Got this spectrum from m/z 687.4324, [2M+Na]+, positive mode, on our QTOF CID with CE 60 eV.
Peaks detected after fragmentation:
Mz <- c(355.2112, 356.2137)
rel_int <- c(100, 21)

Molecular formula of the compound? C18H28N4O2. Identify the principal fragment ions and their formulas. 355.2112 C18H28N4NaO2+.
